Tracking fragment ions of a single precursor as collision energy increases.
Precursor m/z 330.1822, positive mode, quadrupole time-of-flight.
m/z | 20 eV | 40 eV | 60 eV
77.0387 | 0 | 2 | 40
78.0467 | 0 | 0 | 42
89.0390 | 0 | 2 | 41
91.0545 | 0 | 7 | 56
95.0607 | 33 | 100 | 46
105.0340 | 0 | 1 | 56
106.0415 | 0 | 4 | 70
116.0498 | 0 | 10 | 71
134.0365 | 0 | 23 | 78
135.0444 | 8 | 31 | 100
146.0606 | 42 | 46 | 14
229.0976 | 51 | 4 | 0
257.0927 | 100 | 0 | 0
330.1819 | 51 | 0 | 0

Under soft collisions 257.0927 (C14H13N2O3+) leads; under hard collisions 135.0444 (C8H7O2+) leads.
1. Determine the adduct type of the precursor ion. [M+H]+
2. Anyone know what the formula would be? C18H23N3O3
3. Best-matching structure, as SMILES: o1nc(C2CC2)nc1COc1ccc(C)cc1C(=O)NCC(C)C
